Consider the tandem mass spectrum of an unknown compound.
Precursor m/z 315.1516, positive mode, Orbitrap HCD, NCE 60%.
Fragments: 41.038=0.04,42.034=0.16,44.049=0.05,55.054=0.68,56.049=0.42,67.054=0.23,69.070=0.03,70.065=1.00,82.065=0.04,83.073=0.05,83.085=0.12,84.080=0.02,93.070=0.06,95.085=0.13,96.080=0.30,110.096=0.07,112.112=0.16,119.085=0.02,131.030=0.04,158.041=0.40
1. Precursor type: [M+H]+
2. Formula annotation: C15H20F2N2O3
3. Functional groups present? alcohol, methoxy, urea, benzene ring, piperidine, aryl fluoride
4. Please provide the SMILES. CCC1(O)CCN(C(=O)Nc2cc(F)c(F)cc2OC)CC1
